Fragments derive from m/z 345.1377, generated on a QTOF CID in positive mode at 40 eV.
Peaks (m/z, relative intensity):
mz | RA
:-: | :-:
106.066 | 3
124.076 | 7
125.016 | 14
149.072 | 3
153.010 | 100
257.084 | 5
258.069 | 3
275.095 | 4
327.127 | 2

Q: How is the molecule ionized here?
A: [M+H]+
Q: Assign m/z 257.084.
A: C15H14ClN2+
Q: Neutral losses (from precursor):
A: C4H8O2 (C4H8O2) to 257.084
Q: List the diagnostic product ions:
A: 125.016 = chlorobenzyl
Q: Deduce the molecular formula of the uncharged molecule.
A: C19H21ClN2O2
Q: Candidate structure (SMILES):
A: Cc1ccc(NC(=O)C(C)C)cc1NC(=O)c1cccc(C)c1Cl
